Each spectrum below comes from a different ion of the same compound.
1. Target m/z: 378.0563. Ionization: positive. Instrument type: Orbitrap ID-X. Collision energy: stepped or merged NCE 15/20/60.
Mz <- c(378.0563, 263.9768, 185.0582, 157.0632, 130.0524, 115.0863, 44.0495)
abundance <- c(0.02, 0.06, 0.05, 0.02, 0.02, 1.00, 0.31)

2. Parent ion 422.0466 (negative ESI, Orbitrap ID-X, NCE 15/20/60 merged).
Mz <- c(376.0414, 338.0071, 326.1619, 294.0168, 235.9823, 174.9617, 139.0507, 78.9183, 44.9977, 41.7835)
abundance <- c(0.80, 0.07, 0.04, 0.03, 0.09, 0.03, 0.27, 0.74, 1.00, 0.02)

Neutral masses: 377.0490 from 378.0563 as [M+H]+; 377.0484 from 422.0466 as [M+HCOO]-.
- Which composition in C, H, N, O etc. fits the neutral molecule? C15H16BrN5O2
- Annotated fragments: from the [M+H]+ precursor, 263.9768 C10H7BrN3O+; 185.0582 C10H7N3O+; 115.0863 C5H11N2O+; 44.0495 C2H6N+
- SMILES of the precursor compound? CN1CCC(NC(=O)Nc2cnn(-c3ccccc3Br)c2)C1=O
